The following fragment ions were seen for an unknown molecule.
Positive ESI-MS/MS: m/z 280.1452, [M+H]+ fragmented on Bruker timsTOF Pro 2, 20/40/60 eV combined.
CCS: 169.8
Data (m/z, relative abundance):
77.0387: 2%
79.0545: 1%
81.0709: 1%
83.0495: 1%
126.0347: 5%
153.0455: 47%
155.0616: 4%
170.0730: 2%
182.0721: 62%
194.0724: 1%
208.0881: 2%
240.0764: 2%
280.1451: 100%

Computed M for [M+H]+: 280.1452 - 1.0073 = 279.1379
Accurate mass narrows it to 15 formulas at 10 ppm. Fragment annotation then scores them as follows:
C17H17N3O +2.7 ppm, 98%
C7H15F2N9O +4.2 ppm, 98%
C9H21N5O3S +5.1 ppm, 93%
C10H14FN9 +8.3 ppm, 62%
Result: C17H17N3O (+2.7 ppm, RDBE 11). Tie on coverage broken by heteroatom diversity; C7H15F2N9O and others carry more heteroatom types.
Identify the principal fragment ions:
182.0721 C11H8N3+, loss of C6H10O
155.0616 C10H7N2+, loss of C7H11NO
153.0455 C10H5N2+, loss of C7H13NO
126.0347 C9H4N+, loss of C8H14N2O
Hit: 2-{2-oxa-7-azaspiro[4.4]nonan-7-yl}quinoline-4-carbonitrile, C17H17N3O, N#Cc1cc(N2CCC3(CCOC3)C2)nc2ccccc12
